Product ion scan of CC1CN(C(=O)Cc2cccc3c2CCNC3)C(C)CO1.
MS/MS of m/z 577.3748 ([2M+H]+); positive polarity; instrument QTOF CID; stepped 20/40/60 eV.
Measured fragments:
HIGH (>30%): [289.1913 [C17H25N2O2+]]
MID (5-30%): [114.0919 [C6H12NO+] 116.1078 [C6H14NO+] 129.0704 [C10H9+] 146.0978 [C10H12N+] 272.1657 [C17H22NO2+] 577.3739]
LOW (<5%): [131.0861 [C10H11+] 174.0926 [C11H12NO+]]
Ion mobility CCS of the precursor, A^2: 243.3
